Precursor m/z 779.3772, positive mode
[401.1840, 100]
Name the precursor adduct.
[2M+Na]+
Elemental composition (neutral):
C23H26N2O3
MS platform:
Bruker timsTOF Pro 2
CE:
stepped 20/40/60 eV
CCS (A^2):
275.3
